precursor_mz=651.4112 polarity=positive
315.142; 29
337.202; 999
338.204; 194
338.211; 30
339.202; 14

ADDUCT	[2M+Na]+
FORMULA	C18H26N4O
INSTRUMENT	Bruker timsTOF Pro 2
COLLISION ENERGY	40 eV
CCS	259.1
